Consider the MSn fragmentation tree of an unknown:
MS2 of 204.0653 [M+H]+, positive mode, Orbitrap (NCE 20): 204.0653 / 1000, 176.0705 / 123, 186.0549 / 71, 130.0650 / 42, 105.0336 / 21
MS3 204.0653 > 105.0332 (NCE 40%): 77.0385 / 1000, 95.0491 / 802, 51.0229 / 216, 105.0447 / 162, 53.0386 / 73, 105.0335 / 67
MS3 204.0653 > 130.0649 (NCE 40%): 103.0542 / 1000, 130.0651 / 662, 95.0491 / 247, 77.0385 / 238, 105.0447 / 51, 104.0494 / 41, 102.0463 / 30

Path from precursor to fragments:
C11H10NO3+ -(C2H2O3)-> C9H8N+
Question: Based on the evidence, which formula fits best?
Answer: C11H9NO3
Question: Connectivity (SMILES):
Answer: Cc1nc(C(=O)O)c(-c2ccccc2)o1
